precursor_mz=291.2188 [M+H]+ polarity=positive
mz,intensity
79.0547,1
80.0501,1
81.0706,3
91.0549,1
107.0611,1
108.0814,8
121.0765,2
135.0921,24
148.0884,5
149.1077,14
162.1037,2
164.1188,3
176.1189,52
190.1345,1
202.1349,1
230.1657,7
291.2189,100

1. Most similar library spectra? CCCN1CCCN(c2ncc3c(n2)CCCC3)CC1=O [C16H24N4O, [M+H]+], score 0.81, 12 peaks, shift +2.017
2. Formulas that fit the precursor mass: C13H27FN4O2 (-1.0 ppm), C16H26N4O (+3.0 ppm), C15H30O5 (+7.6 ppm), C9H23FN10 (+8.3 ppm); 8 CHNOPSFCl formulas within 10 ppm
3. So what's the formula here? C16H26N4O
4. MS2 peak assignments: 176.1189 C10H14N3+, 149.1077 C9H13N2+, 135.0921 C8H11N2+
5. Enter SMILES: Cc1nc2c(c(N3CCC(NCCO)CC3)n1)CCCC2
6. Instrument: Bruker timsTOF Pro 2
7. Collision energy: stepped 20/40/60 eV
